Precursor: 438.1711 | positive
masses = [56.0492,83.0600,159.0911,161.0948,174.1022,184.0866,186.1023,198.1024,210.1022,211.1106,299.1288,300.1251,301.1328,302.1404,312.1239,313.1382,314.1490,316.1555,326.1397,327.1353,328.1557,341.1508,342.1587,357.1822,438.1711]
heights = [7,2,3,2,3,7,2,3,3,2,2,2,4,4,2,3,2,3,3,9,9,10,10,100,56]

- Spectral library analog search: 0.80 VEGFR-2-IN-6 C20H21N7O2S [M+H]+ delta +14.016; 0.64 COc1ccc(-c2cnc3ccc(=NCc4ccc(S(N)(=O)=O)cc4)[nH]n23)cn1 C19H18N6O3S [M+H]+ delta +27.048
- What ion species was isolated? [M+H]+
- Neutral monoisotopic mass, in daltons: 437.1634
- Formula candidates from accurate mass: C21H23N7O2S (+1.0 ppm), C13H27N9O4S2 (+2.5 ppm), C20H27N3O6S (+4.0 ppm); 90 CHNOPSFCl formulas within 5 ppm
- Give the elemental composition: C21H23N7O2S
- Class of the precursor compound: Organonitrogen compounds / Amines
- Functional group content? aniline nitrogen; sulfonamide; benzene ring; pyrazole; pyrimidine
- SMILES: Cc1ccc(Nc2nccc(N(C)c3ccc4c(C)n(C)nc4c3)n2)cc1S(N)(=O)=O
- Best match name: Pazopanib
- Instrument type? Orbitrap ID-X
- CE: merged NCE 20/45/60
